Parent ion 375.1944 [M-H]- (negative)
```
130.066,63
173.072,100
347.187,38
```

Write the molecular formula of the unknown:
C21H24N6O
Major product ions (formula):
173.072 C10H9N2O-; 130.066 C9H8N-
Functional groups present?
amide, tertiary amine, benzene ring, pyridine, piperidine
Any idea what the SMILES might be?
n1nc(-c2ccccc2)cn1CC(=O)NC1CCN(Cc2cccnc2)CC1
Which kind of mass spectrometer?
Bruker timsTOF Pro 2
Energy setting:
20/40/60 eV combined
Collision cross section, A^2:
219.7
